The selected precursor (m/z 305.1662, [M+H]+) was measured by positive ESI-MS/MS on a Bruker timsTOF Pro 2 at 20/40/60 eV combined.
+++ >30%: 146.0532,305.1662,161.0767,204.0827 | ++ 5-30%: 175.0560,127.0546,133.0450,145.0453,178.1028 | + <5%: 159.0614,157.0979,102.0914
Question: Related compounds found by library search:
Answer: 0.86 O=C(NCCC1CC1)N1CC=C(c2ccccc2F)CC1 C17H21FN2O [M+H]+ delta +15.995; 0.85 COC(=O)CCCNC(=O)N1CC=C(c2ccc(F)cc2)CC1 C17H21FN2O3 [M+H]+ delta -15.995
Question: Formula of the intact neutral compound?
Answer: C17H21FN2O2
Question: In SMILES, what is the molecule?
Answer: N(CC1CCCO1)C(=O)N1CC=C(c2ccc(F)cc2)CC1
Question: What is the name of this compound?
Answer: 4-(4-fluorophenyl)-N-[(oxolan-2-yl)methyl]-1,2,3,6-tetrahydropyridine-1-carboxamide
